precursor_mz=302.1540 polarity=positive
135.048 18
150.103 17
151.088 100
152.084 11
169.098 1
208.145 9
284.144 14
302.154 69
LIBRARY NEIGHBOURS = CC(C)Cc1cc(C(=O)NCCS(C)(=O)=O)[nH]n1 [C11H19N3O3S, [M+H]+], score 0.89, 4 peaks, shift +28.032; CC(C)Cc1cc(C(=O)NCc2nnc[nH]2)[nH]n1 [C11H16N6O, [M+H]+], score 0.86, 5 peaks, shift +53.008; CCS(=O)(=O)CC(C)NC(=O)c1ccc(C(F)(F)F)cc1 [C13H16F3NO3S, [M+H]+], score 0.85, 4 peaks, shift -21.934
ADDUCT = [M+H]+
FORMULA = C13H23N3O3S
SMILES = CCS(=O)(=O)CC(C)NC(=O)c1cc(CC(C)C)n[nH]1
INSTRUMENT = Bruker timsTOF Pro 2
COLLISION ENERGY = 20 eV
CCS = 172.2
